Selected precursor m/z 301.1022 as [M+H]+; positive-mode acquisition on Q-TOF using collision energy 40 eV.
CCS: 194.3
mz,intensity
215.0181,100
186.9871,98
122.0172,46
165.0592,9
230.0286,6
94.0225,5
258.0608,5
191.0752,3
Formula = C13H17FN2O3S
Smiles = CCS(=O)(=O)c1ccc(F)c(C(=O)N2CCNCC2)c1
